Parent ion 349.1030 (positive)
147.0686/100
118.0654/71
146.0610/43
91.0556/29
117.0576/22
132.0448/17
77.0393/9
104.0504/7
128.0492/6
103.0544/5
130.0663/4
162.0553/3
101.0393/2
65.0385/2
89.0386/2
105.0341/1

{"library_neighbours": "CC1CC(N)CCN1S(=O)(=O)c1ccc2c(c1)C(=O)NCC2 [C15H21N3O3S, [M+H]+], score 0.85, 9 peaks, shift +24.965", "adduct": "[M+H]+", "neutral_mass": "348.0944", "candidate_formulas": "C17H17FN2O3S (+3.8 ppm), C17H17F5S (-4.0 ppm), C19H18ClFO3 (+8.3 ppm); 107 CHNOPSFCl formulas within 10 ppm", "formula": "C17H17FN2O3S", "smiles": "CN1C(=O)Cc2cc(S(=O)(=O)NCCc3ccc(F)cc3)ccc21", "name": "N-[2-(4-fluorophenyl)ethyl]-1-methyl-2-oxo-2,3-dihydro-1H-indole-5-sulfonamide", "instrument": "Bruker timsTOF Pro 2", "collision_energy": "60 eV", "ccs": "174.9"}
